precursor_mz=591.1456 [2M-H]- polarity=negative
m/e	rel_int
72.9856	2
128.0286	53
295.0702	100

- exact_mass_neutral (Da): 296.0766
- Elemental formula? C12H16N4OS2
- Exercise: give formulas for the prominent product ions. 128.0286 C4H6N3S-
- SMILES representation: CCc1nnc(NC(=O)NC(C)(C)c2cccs2)s1
- MS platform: Bruker timsTOF Pro 2
- Collision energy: stepped 20/40/60 eV
- CCS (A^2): 245.7
